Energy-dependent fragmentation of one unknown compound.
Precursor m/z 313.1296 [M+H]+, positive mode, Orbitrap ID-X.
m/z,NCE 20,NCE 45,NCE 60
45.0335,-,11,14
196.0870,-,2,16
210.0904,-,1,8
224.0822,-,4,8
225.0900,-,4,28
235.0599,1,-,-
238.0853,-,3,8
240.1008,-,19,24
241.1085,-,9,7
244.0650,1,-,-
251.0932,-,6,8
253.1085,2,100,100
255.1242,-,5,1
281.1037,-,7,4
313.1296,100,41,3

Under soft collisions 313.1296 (C16H17N4O3+) leads; under hard collisions 253.1085 (C14H13N4O+) leads.
FRAGMENTS	253.1085 C14H13N4O+, 196.0870 C12H10N3+, 45.0335 C2H5O+
FORMULA	C16H16N4O3
SMILES	COCC(=O)Nc1ccc(-c2cn3nc(OC)ccc3n2)cc1
